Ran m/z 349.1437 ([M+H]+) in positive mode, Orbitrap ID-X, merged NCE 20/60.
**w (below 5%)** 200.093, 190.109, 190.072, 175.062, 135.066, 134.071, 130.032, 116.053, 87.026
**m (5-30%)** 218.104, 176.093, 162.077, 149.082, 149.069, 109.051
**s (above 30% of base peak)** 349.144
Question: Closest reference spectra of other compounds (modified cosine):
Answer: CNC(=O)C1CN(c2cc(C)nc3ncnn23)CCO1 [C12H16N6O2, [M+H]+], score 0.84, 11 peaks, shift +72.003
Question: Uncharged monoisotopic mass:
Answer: 348.1368
Question: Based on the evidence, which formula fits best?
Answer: C15H20N6O2S
Question: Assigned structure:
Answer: Cc1cc(N2CCOC(C(=O)N3CCSCC3)C2)n2ncnc2n1
